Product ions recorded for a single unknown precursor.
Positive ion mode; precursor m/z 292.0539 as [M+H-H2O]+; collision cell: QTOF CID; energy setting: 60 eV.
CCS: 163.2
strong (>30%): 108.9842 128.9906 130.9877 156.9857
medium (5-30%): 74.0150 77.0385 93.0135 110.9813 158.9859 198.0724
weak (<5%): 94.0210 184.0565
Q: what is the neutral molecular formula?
C15H13ClFNO3
Can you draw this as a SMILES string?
COc1ccc(NC(=O)c2cccc(Cl)c2F)cc1CO
